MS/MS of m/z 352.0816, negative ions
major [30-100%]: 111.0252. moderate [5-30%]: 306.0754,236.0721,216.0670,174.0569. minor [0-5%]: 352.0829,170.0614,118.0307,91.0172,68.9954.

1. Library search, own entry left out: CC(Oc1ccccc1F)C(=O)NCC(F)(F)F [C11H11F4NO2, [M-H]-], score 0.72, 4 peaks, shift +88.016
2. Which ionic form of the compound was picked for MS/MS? [M+HCOO]-
3. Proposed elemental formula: C13H13F4NO3
4. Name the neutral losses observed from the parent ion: CH2O2 (formic acid from the adduct) to 306.0754
5. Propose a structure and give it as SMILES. O=C(COc1ccccc1F)N1CCC(O)(C(F)(F)F)C1
6. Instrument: Bruker timsTOF Pro 2
7. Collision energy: stepped 20/40/60 eV
8. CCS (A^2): 169.0
